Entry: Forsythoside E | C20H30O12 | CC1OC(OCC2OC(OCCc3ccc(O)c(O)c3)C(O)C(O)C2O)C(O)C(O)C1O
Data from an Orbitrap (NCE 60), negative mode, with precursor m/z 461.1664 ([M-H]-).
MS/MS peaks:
59.0132 (100%) (C2H3O2-), 135.0444 (88%) (C8H7O2-), 73.0288 (62%) (C3H5O2-), 115.0394 (45%) (C5H7O3-), 131.0342 (37%) (C5H7O4-), 71.0132 (36%) (C3H3O2-), 101.0237 (29%) (C4H5O3-), 143.0342 (28%) (C6H7O4-), 87.0081 (26%) (C3H3O3-), 87.0444 (19%) (C4H7O2-), 85.0288 (18%) (C4H5O2-), 89.0237 (16%) (C3H5O3-), 205.0707 (8%) (C8H13O6-), 123.0443 (8%) (C7H7O2-), 153.0549 (6%) (C8H9O3-), 103.0394 (5%) (C4H7O3-)
